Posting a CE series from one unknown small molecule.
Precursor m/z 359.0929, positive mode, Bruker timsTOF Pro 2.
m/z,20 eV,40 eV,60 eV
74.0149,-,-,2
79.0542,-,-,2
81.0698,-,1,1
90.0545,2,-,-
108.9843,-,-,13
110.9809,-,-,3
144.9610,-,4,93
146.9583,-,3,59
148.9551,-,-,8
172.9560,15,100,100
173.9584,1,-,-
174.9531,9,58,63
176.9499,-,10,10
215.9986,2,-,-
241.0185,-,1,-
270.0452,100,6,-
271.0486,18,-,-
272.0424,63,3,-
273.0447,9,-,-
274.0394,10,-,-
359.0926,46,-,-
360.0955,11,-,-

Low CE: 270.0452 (C13H14Cl2NO+) most intense. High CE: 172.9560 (C7H3Cl2O+) most intense.
{"adduct": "[M+H]+", "fragments": "270.0452 C13H14Cl2NO+; 172.9560 C7H3Cl2O+; 144.9610 C6H3Cl2+; 108.9843 C6H2Cl+", "formula": "C16H20Cl2N2O3", "smiles": "CN(CC(=O)O)C1CCCN(C(=O)c2ccc(Cl)c(Cl)c2)CC1"}
